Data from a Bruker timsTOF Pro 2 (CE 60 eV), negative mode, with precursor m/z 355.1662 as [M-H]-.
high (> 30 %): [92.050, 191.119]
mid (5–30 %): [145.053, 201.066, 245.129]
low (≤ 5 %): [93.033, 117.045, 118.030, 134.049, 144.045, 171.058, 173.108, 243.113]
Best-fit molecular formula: C20H24N2O4
SMILES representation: C(C)(C)CNC(=O)c1ccc(NC(=O)C2C3C=CC(C3)C2C(=O)O)cc1
